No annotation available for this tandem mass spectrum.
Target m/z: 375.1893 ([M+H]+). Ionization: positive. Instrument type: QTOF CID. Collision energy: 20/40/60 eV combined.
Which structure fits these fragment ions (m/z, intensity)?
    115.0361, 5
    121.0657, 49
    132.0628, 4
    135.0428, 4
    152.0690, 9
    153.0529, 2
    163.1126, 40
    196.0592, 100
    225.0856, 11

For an [M+H]+ ion, the uncharged species has mass 375.1893 - 1.0073 = 374.1820 Da.
Q: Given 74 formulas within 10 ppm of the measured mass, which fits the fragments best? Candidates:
C18H25F3N2O3 +0.8 ppm, 100%
C16H22N8O3 +1.4 ppm, 100%
C13H23FN8O4 -1.6 ppm, 100%
C15H26N4O7 +5.0 ppm, 100%
Coverage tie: C18H25F3N2O3 and C16H22N8O3. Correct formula C18H25F3N2O3, mass error +0.8 ppm, RDBE 6.
Key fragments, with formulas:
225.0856 C8H12F3N2O2+, loss of C10H14O
196.0592 C7H9F3NO2+, loss of C11H17NO
152.0690 C6H9F3N+, loss of C12H17NO3
135.0428 C6H6F3+, loss of C12H20N2O3
115.0361 C3H6F3O+, loss of C15H20N2O2
Likely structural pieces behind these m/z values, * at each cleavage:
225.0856 *CNC(=O)N1CCC(O)(C(F)(F)F)CC1
196.0592 *C(=O)N1CCC(O)(C(F)(F)F)CC1
152.0690 *N1CCC(*)(C(F)(F)F)CC1
Identity: 4-hydroxy-N-[(2-methyl-4-propoxyphenyl)methyl]-4-(trifluoromethyl)piperidine-1-carboxamide, C18H25F3N2O3, structure CCCOc1ccc(CNC(=O)N2CCC(O)(C(F)(F)F)CC2)c(C)c1.
